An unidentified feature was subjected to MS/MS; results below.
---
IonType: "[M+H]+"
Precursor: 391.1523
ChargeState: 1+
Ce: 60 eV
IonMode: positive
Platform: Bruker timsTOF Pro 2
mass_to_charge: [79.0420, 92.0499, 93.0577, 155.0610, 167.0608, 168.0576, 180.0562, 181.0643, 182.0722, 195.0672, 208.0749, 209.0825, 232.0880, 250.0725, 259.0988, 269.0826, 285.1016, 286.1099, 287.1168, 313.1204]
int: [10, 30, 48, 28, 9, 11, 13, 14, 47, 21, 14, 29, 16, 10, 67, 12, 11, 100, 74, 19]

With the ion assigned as [M+H]+, the free molecule has mass 391.1523 - 1.0073 = 390.1450.
Note: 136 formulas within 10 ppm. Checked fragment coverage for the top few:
C18H23N4O4P -1.7 ppm, 84%
C19H23ClN4O3 -2.2 ppm, 84%
C11H20FN10O3P +2.2 ppm, 85%
C20H18N6O3 +2.5 ppm, 98%
C12H22F4N6O2S -2.8 ppm, 82%
Formula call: C20H18N6O3 | +2.5 ppm | RDBE 15
Observed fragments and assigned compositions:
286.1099 C17H12N5+, loss of C3H7NO3
209.0825 C12H9N4+, loss of C8H10N2O3
195.0672 C11H7N4+, loss of C9H12N2O3
93.0577 C6H7N+, loss of C14H12N5O3
92.0499 C6H6N+, loss of C14H13N5O3
Cleaved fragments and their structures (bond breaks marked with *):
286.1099 *c1cc(-c2cccnc2)nc2c1cnn2Cc1cccnc1
195.0672 *c1cc(-c2cccnc2)nc2c1cnn2*
93.0577 *Cc1cccnc1
92.0499 *Cc1cccnc1
Record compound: N-(2-hydroxyethoxy)-6-(pyridin-3-yl)-1-[(pyridin-3-yl)methyl]-1H-pyrazolo[3,4-b]pyridine-4-carboxamide [C20H18N6O3] c1ncccc1-c1cc(C(=O)NOCCO)c2cnn(Cc3cccnc3)c2n1
